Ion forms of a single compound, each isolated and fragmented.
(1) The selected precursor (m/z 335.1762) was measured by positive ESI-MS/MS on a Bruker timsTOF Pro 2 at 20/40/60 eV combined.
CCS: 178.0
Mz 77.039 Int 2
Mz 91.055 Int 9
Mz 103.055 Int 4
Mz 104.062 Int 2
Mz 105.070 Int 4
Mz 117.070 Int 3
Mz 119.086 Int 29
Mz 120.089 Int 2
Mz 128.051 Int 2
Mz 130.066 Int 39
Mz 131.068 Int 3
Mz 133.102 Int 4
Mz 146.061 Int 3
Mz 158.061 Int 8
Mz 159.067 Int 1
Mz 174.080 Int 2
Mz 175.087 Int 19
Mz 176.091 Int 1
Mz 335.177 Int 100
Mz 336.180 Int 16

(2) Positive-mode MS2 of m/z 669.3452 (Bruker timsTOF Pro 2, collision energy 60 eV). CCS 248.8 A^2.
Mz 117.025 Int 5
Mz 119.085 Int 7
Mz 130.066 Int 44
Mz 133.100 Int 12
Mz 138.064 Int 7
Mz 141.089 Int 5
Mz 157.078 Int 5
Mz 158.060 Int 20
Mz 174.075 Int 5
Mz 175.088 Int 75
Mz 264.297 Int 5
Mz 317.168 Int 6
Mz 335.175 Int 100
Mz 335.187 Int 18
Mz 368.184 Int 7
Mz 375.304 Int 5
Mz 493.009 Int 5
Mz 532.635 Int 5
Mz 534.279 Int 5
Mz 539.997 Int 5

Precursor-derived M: 334.1689 from 335.1762 as [M+H]+, 334.1690 from 669.3452 as [2M+H]+.
formula	C21H22N2O2
fragments	from the [2M+H]+ precursor, 335.175 C21H23N2O2+, 175.088 C10H11N2O+, 158.060 C10H8NO+, 133.100 C10H13+, 130.066 C9H8N+
smiles	CCc1ccc(CCC(=O)NCc2cc(=O)[nH]c3ccccc23)cc1
name	3-(4-ethylphenyl)-N-[(2-oxo-1,2-dihydroquinolin-4-yl)methyl]propanamide
